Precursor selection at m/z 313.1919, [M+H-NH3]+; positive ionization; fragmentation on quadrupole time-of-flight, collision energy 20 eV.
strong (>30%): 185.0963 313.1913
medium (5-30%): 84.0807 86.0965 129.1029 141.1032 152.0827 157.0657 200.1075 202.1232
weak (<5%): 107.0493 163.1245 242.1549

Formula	C19H27N3O2
Smiles	CC(NC1CC1)C(=O)N1CCC2(CC1)CC(N)c1ccccc1O2
